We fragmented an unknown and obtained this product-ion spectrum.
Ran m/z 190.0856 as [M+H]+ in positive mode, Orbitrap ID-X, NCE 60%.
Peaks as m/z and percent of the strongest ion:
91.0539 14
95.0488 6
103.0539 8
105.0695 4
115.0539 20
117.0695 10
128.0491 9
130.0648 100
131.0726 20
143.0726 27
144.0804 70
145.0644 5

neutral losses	CH2O2 (formic acid (or H2O + CO)) to 144.0804; C2H4O2 (acetic acid) to 130.0648
formula	C11H11NO2
smiles	c12ccccc1n(CC(=O)O)c(C)c2
